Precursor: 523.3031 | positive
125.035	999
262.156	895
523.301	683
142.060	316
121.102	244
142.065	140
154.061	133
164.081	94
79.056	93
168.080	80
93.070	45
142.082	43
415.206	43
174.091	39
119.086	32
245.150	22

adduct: [2M+H]+
formula: C14H19N3O2
fragments: 262.156 C14H20N3O2+; 142.060 C5H8N3O2+; 125.035 C5H5N2O2+
smiles: COc1cc(C(=O)N2CC3(CCC3)C2C2CC2)n[nH]1
instrument: Bruker timsTOF Pro 2
collision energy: stepped 20/40/60 eV
ccs: 231.6
